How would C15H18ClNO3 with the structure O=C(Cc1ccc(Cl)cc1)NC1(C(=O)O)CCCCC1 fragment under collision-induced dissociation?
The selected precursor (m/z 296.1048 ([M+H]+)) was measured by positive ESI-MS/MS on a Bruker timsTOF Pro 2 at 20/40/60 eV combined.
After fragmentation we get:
# w (<5%)
79.054 [C6H7+],89.039 [C7H5+]
# m (5-30%)
81.070 [C6H9+],144.102 [C7H14NO2+],250.100 [C14H17ClNO+]
# s (>30%)
98.097 [C6H12N+],125.016 [C7H6Cl+]
